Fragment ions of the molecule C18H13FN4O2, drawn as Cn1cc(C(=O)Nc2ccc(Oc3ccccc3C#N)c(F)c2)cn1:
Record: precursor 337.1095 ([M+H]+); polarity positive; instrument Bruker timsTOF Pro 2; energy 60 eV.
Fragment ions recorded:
164.0505 ... 2 / 158.0405 ... 2 / 157.0462 ... 4 C11H6F+ / 109.0401 ... 100 C5H5N2O+ / 83.0614 ... 2 C4H7N2+ / 82.0294 ... 6
